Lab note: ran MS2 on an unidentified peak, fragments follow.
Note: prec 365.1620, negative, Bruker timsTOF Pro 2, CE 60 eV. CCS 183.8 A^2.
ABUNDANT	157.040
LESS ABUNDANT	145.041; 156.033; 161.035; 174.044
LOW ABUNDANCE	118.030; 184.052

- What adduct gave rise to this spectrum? [M-H]-
- What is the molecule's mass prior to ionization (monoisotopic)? 366.1692
- Precursor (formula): C20H21N4O3-
- What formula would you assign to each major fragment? 174.044 C9H6N2O2-, 161.035 C8H5N2O2-, 157.040 C9H5N2O-, 156.033 C9H4N2O-, 145.041 C8H5N2O-
- Annotation, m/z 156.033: C9H4N2O-
- Based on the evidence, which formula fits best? C20H22N4O3
- What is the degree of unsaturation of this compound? 12
- Which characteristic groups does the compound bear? amide; primary amine; benzene ring; pyrimidine
- Which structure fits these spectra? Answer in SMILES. NCCCN(Cc1ccccc1)C(=O)Cn1c(=O)[nH]c2ccccc2c1=O
